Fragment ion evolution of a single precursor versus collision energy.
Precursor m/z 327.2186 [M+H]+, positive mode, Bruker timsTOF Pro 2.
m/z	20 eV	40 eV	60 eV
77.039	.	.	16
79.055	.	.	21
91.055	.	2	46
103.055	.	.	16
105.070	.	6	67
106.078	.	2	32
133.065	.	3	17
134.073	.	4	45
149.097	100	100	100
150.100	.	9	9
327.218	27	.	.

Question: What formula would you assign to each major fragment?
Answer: 149.097 C10H13O+; 134.073 C7H8N3+; 133.065 C9H9O+; 106.078 C8H10+; 105.070 C8H9+; 103.055 C8H7+; 91.055 C7H7+; 79.055 C6H7+
Question: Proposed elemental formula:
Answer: C19H26N4O
Question: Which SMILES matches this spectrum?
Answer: COc1c(C)cc(CNC2CCCN(c3cccnn3)C2)cc1C
